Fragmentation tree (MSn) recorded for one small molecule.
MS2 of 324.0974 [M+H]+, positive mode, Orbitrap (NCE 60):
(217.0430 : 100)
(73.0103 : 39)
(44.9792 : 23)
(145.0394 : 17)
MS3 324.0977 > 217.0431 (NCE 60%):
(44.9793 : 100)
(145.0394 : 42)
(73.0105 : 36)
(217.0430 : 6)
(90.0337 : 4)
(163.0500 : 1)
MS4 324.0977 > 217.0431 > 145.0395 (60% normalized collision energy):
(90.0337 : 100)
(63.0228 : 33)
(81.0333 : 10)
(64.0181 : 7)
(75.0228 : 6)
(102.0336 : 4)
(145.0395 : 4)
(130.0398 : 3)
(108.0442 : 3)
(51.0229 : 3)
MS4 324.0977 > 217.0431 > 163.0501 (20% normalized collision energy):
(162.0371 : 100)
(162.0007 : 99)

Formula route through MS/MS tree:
C15H16F2N3OS+ -(C4H7F2N)-> C11H9N2OS+ -(C3H4S)-> C8H5N2O+
1. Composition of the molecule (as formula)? C15H15F2N3OS
2. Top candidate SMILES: Cc1csc(-c2ccc(NC(=O)N3CCC(F)(F)C3)cc2)n1
